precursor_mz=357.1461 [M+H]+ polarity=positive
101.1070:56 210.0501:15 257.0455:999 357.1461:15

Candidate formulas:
C20H24N2S2 (+2.1 ppm), C11H25ClN6O3S (-2.6 ppm), C14H26FO7P (-3.4 ppm), C14H26F2N2O2S2 (-4.4 ppm); 41 CHNOPSFCl formulas within 5 ppm
Give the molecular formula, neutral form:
C20H24N2S2
Peak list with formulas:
257.0455 C15H13S2+; 101.1070 C5H13N2+
Can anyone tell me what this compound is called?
methiothepin
Molecular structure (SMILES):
CSc1ccc2c(c1)C(N1CCN(C)CC1)Cc1ccccc1S2
MS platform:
Orbitrap ID-X
Which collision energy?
20% (normalized)
